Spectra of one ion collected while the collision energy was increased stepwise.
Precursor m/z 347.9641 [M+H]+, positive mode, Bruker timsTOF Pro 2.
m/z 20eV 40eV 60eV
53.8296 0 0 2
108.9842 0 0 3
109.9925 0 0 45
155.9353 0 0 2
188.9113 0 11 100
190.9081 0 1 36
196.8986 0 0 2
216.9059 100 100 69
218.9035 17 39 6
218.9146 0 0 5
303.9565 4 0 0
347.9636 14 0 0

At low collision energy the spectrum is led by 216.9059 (C7H3BrClO+); at high energy, 188.9113 (C6H3BrCl+) takes over.
1. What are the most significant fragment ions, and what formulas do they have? 216.9059 C7H3BrClO+, 188.9113 C6H3BrCl+, 109.9925 C6H3Cl+
2. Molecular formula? C12H11BrClNO4
3. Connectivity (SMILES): O=C(O)C1CN(C(=O)c2ccc(Br)cc2Cl)CCO1
